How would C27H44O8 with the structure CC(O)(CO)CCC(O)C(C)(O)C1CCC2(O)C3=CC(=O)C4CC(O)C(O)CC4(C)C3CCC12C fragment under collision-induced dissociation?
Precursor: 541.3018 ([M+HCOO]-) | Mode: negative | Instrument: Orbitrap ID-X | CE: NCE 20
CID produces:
87.0450 (5) [C4H7O2-] 175.0972 (43) [C8H15O4-] 495.2939 (100) [C27H43O8-]
541.3003 (7)
